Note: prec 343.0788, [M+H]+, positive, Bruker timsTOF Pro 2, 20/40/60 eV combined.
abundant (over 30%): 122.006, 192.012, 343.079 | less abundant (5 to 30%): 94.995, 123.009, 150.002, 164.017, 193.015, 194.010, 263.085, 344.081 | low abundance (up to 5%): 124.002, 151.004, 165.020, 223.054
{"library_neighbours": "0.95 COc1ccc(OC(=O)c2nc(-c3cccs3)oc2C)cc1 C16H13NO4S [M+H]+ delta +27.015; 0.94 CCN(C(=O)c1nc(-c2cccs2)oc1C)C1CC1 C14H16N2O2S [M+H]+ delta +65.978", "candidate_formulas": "C11H19FN2O5S2 (-1.2 ppm), C14H18N2O4S2 (+2.1 ppm), C9H18F3O8P (+7.0 ppm), C15H19O5PS (+7.1 ppm), C13H21F2O2PS2 (+7.8 ppm); 112 CHNOPSFCl formulas within 10 ppm", "formula": "C14H18N2O4S2", "fragments": "263.085 C13H15N2O2S+; 192.012 C9H6NO2S+; 164.017 C8H6NOS+; 150.002 C7H4NOS+; 122.006 C6H4NS+", "groups": "amide; sulfone; thiophene", "smiles": "c1csc(-c2nc(C(=O)N(C)C(C)CS(C)(=O)=O)c(C)o2)c1"}
